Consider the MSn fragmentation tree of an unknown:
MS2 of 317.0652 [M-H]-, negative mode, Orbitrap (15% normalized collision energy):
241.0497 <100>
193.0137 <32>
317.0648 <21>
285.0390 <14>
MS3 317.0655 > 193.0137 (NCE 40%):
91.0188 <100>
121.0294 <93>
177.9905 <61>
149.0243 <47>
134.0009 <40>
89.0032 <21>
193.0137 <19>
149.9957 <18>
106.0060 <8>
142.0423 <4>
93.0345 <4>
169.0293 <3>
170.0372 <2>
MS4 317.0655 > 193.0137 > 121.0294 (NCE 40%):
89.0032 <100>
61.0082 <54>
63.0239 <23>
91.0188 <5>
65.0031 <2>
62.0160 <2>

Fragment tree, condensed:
C16H13O7- -(C7H8O2)-> C9H5O5- -(C2O3)-> C7H5O2-
- Give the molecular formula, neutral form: C16H14O7
- Resolved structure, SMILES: COC(=O)c1cc(O)cc(O)c1C(=O)c1c(O)cc(C)cc1O
- Assigned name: methyl 2-(2,6-dihydroxy-4-methylbenzoyl)-3,5-dihydroxybenzoate
